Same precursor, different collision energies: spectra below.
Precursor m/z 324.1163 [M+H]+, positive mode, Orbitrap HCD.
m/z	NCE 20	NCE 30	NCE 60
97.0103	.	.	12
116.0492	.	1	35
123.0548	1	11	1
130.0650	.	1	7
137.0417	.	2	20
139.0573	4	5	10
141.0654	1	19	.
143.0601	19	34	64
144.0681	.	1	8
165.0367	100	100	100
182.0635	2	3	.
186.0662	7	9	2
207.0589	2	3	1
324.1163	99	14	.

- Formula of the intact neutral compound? C18H17N3OS
- Any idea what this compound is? N'-(1H-indol-3-ylmethylene)-4,5,6,7-tetrahydro-1-benzothiophene-3-carbohydrazide
- SMILES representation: O=C(NN=Cc1c[nH]c2ccccc12)c1csc2c1CCCC2
